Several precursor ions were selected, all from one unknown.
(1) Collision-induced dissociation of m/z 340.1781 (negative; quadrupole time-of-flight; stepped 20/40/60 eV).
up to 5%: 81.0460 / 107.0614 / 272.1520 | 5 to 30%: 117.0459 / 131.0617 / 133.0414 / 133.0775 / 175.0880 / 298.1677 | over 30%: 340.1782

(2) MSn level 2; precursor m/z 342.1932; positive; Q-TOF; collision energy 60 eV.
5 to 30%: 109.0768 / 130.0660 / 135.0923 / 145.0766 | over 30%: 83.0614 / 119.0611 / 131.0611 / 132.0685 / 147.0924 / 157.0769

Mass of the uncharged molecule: 341.1854 from 340.1781 as [M-H]-, 341.1859 from 342.1932 as [M+H]+.
Formula: C18H23N5O2
Fragments: from the [M+H]+ precursor, 147.0924 C9H11N2+, 132.0685 C8H8N2+, 131.0611 C8H7N2+, 119.0611 C7H7N2+, 83.0614 C4H7N2+
Smiles: Cc1cnn(CCNCC(=O)N2c3ccccc3NC(=O)CC2C)c1
